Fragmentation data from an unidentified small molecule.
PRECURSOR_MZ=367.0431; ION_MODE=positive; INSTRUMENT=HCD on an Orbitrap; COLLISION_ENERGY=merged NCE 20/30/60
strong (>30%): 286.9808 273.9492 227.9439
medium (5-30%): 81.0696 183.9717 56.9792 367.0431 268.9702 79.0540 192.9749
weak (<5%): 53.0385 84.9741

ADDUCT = [M+H-H2O]+
FORMULA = C17H18Cl2N2O2S
SMILES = CN(CC1(O)CCCC1)C(=O)c1csc(-c2ccc(Cl)cc2Cl)n1
